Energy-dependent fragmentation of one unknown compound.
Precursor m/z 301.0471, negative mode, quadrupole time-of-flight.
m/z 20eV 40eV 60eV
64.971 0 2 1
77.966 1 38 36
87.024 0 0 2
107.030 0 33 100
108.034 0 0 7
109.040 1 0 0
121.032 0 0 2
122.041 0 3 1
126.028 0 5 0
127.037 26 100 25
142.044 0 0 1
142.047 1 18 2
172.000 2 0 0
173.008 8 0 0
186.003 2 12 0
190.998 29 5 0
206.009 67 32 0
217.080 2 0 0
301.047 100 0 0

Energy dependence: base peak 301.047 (C12H11F2N2O3S-) at low CE -> 107.030 (C7H4F-) at high CE.
{"adduct": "[M-H]-", "formula": "C12H12F2N2O3S", "smiles": "Cc1cc(CNS(=O)(=O)c2cc(F)c(C)cc2F)on1"}
